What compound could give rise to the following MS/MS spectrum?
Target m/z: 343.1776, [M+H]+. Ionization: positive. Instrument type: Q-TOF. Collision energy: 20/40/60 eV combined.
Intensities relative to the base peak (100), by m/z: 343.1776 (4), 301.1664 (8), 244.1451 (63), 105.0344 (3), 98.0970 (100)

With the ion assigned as [M+H]+, the free molecule has mass 343.1776 - 1.0073 = 342.1703.
Formula: C18H22N4O3, +3.3 ppm, RDBE 10 (one of 47 candidates at 10 ppm).
Subformula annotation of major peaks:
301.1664 C16H21N4O2+, loss of ketene (C2H2O)
244.1451 C14H18N3O+, loss of C4H5NO2
105.0344 C7H5O+, loss of C11H18N4O2
98.0970 C6H12N+, loss of C12H11N3O3
Matched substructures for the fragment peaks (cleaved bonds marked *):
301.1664 *NCC(=O)N1CCCCCC1c1noc(-c2ccccc2)n1
244.1451 *N1CCCCCC1c1noc(-c2ccccc2)n1
98.0970 *C1CCCCCN1*
Assigned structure CC(=O)NCC(=O)N1CCCCCC1c1noc(-c2ccccc2)n1; molecular formula C18H22N4O3.
